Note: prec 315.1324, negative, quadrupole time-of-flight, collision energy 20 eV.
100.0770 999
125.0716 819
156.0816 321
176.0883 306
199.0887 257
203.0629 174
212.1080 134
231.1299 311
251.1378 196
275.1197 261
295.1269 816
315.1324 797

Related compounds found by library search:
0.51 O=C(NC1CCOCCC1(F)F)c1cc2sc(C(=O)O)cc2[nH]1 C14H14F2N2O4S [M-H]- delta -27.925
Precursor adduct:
[M-H]-
Elemental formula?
C15H19F3N2O2
Parent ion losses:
FH (hydrogen fluoride) to 295.1269
Substructure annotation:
alcohol, urea, benzene ring, trifluoromethyl
Output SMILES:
CCC1(O)CN(C(=O)NC(Cc2ccccc2)C(F)(F)F)C1
